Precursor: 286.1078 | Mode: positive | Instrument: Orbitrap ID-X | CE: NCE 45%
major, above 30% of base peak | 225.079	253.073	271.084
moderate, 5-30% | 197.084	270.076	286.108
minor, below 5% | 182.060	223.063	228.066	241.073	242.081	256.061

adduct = [M+H]+
neutral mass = 285.1001
candidate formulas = C9H15N7O2S (-0.9 ppm), C16H15NO4 (+1.5 ppm), C9H12F5N5 (-2.7 ppm), C11H16ClN5O2 (+4.5 ppm); 13 CHNOPSFCl formulas within 5 ppm
formula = C16H15NO4
precursor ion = C16H16NO4+
fragments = 271.084 C15H13NO4+, 270.076 C15H12NO4+, 253.073 C15H11NO3+, 242.081 C14H12NO3+, 241.073 C14H11NO3+, 225.079 C14H11NO2+, 197.084 C13H11NO+
rdbe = 10
class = Benzoquinolines
smiles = COc1cc2c(c(OC)c1O)c(=O)c1ccccc1n2C
name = 1,3-dimethoxy-2-hydroxy-10-methyl-9(10h)-acridinone
